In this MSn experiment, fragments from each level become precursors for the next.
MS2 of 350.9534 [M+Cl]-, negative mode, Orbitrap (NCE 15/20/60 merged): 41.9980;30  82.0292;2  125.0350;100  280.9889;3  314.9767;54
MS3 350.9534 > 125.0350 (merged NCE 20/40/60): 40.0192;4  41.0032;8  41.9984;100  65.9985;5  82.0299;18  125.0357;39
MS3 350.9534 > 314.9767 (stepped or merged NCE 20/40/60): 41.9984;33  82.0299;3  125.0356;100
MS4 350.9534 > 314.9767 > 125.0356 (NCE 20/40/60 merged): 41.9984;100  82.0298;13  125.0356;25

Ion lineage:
C12H10Cl3N2O2S- -(C7H5Cl3S)-> C5H5N2O2-
C12H10Cl3N2O2S- -(ClH)-> C12H9Cl2N2O2S- -(C7H4Cl2S)-> C5H5N2O2-
1. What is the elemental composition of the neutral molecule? C12H10Cl2N2O2S
2. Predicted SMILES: O=c1cc(CSCc2ccc(Cl)c(Cl)c2)[nH]c(=O)[nH]1
3. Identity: 6-{[(3,4-dichlorobenzyl)sulfanyl]methyl}-2,4(1H,3H)-pyrimidinedione
